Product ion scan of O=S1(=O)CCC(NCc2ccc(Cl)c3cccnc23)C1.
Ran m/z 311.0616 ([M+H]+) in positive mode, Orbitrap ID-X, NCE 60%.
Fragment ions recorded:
large (above 30% of base peak):
176.026 [C10H7ClN+], 141.057
medium (5-30%):
194.037, 139.055
small (below 5%):
140.059
